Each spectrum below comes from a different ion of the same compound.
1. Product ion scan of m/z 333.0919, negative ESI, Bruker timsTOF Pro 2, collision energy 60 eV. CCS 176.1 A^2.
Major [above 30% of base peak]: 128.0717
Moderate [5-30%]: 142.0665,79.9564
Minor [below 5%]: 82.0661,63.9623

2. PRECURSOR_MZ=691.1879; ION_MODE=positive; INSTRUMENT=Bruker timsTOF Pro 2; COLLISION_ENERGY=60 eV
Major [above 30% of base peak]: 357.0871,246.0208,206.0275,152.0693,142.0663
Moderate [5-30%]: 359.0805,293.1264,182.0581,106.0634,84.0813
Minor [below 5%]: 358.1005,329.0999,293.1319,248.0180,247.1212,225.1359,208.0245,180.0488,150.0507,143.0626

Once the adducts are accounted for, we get 334.0992 from 333.0919 as [M-H]-, 334.0993 from 691.1879 as [2M+Na]+.
Provide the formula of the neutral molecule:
C16H18N2O4S
Major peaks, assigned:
from the [2M+Na]+ precursor, 152.0693 C6H11NNaO2+, 142.0663 C5H13NNaS+, 106.0634 C5H9NNa+, 84.0813 C5H10N+
Inferred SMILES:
O=C(O)C1(C)CCCN1S(=O)(=O)Cc1cccc2cccnc12
